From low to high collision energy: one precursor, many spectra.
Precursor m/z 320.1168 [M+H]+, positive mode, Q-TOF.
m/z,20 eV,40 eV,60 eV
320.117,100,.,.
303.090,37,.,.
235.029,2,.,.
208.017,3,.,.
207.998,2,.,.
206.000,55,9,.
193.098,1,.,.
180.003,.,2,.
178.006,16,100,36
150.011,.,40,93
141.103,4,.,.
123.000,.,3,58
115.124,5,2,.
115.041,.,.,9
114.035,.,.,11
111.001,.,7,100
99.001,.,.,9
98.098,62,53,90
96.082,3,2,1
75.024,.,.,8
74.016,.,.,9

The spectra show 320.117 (C16H19ClN3O2+) as the strongest signal at low energy, with 111.001 (C6H4Cl+) taking its place at high energy.
1. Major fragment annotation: 303.090 C16H16ClN2O2+; 206.000 C10H5ClNO2+; 178.006 C9H5ClNO+; 150.011 C8H5ClN+; 114.035 C8H4N+; 111.001 C6H4Cl+; 98.098 C6H12N+
2. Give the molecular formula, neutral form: C16H18ClN3O2
3. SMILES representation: C1CN(C(=O)c2conc2-c2ccc(Cl)cc2)CCC1CN
